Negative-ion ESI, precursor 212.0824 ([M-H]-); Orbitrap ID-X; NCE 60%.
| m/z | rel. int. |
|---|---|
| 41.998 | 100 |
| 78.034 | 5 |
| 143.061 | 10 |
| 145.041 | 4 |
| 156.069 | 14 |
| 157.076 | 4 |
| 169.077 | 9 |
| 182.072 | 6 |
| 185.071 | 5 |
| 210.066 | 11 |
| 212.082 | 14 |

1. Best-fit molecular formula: C12H11N3O
2. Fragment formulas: 182.072 C11H8N3-; 169.077 C11H9N2-; 156.069 C10H8N2-; 143.061 C9H7N2-; 41.998 CNO-
3. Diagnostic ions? 41.998 = cyanate
4. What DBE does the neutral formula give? 9
5. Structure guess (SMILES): O=C1NCCc2[nH]c(-c3ccncc3)cc21
